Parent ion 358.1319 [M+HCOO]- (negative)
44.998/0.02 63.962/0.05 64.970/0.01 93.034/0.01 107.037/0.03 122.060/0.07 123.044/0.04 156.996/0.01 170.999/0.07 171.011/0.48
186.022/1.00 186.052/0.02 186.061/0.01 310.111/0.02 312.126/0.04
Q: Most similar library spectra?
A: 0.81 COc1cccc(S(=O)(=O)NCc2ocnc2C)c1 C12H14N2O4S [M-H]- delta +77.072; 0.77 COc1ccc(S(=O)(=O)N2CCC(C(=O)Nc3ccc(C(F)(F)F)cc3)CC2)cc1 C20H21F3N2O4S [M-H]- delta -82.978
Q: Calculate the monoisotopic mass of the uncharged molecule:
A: 313.1348
Q: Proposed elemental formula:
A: C15H23NO4S
Q: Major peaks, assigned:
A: 186.022 C7H8NO3S-, 171.011 C7H7O3S-, 170.999 C6H5NO3S-
Q: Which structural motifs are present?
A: alcohol; methoxy; sulfonamide; benzene ring
Q: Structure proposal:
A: c1cc(OC)cc(S(=O)(=O)NCC(O)C2CCCCC2)c1
Q: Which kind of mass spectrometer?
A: Orbitrap ID-X
Q: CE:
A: NCE 60%
